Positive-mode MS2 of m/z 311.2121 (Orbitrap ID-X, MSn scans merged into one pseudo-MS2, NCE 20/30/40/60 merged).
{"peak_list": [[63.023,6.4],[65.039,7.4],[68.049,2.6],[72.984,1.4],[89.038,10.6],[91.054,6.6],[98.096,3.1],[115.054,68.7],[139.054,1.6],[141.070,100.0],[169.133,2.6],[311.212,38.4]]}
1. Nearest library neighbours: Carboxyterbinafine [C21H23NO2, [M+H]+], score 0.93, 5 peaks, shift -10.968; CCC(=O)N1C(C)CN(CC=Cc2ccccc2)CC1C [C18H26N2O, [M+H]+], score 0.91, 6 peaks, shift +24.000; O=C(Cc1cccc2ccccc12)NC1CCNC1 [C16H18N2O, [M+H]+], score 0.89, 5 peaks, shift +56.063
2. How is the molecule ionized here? [M+H]+
3. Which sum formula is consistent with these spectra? C20H26N2O
4. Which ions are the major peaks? 141.070 C11H9+, 98.096 C6H12N+, 91.054 C7H7+, 65.039 C5H5+, 63.023 C5H3+
5. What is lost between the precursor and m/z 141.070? C9H18N2O
6. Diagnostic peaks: 91.054 = benzyl/tropylium
7. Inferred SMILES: CC(C)(C)NC(=O)C1CCN(Cc2cccc3ccccc23)C1
8. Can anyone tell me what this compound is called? N-tert-butyl-1-[(naphthalen-1-yl)methyl]pyrrolidine-3-carboxamide
